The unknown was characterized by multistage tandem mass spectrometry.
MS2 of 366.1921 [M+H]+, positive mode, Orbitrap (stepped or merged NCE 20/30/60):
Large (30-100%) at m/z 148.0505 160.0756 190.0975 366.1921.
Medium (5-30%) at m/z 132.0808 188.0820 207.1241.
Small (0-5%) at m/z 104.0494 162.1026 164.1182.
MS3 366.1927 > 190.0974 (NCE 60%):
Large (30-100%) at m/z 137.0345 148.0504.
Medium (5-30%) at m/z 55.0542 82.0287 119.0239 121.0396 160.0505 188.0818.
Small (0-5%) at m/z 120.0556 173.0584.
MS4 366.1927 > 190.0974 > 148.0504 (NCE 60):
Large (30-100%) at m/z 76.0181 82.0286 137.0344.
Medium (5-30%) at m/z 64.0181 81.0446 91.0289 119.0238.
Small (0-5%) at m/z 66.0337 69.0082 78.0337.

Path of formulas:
C20H24N5O2+ -(C10H12N2O)-> C10H12N3O+ -(C3H6)-> C7H6N3O+
FORMULA: C20H23N5O2
SMILES: O=C(Nc1ccc(N2CCCC2)nc1)NC1CC(=O)N(c2ccccc2)C1
